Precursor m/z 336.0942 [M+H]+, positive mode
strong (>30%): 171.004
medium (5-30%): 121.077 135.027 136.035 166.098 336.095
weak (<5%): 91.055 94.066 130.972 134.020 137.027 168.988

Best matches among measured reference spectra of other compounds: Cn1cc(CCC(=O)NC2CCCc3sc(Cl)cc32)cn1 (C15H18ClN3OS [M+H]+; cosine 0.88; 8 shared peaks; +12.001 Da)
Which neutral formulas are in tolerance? C16H18ClN3OS (+3.0 ppm), C9H20F2N3O4PS (-3.3 ppm), C12H8F3N9 (+4.3 ppm); 82 CHNOPSFCl formulas within 10 ppm
What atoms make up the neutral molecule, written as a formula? C16H18ClN3OS
Note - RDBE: 9
Structure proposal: O=C(NC1CCCc2sc(Cl)cc21)C1CCc2[nH]ncc2C1
Molecule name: N-(2-chloro-4,5,6,7-tetrahydro-1-benzothiophen-4-yl)-4,5,6,7-tetrahydro-1H-indazole-5-carboxamide
Instrument: Bruker timsTOF Pro 2
Collision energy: stepped 20/40/60 eV
CCS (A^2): 175.7
